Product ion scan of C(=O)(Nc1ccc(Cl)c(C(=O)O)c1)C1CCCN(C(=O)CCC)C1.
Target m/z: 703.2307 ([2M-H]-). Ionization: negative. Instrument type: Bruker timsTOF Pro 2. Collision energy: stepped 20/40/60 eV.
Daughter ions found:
strong (>30%): 351.1108 [C17H20ClN2O4-]
medium (5-30%): 201.1057 307.1228 [C16H20ClN2O2-]
weak (<5%): 201.1015 [C12H13N2O-]
Ion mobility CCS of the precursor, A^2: 264.1
